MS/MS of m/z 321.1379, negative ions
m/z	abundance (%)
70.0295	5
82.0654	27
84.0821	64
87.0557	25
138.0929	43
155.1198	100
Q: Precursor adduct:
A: [M-H]-
Q: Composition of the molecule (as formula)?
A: C17H23ClN2O2
Q: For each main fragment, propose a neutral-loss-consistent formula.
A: 155.1198 C8H15N2O-; 138.0929 C8H12NO-; 84.0821 C5H10N-
Q: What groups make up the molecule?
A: amide; benzene ring; aryl chloride
Q: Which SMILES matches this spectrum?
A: CC(NC(=O)CCc1ccccc1Cl)C(=O)NC1CCCC1
Q: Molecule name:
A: 2-[3-(2-chlorophenyl)propanamido]-N-cyclopentylpropanamide
Q: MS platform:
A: Bruker timsTOF Pro 2
Q: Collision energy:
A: 60 eV
Q: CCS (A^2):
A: 178.1
